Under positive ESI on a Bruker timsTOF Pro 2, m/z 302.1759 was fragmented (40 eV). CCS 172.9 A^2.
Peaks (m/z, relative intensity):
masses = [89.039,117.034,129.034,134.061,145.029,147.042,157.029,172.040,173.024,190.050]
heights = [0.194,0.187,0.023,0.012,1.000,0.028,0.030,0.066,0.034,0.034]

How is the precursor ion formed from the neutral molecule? [M+H]+. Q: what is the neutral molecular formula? C18H23NO3. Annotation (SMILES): CCC(C)N(C(=O)c1cc2ccccc2c(=O)o1)C(C)CC.
